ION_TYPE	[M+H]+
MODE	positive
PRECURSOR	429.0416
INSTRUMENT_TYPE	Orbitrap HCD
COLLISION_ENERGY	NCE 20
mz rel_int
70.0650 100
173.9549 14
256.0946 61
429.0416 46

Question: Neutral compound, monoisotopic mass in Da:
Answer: 428.0347
Question: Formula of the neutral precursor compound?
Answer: C18H16BrF3N2O2
Question: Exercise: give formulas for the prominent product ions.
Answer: 256.0946 C13H13F3NO+; 173.9549 C5H5BrNO+; 70.0650 C4H8N+
Question: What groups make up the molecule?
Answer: amide; benzene ring; pyridine; pyrrolidine; trifluoromethyl; aryl bromide
Question: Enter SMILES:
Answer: O=C(Cc1cccc(C(F)(F)F)c1)N1CCC(Oc2ccc(Br)cn2)C1
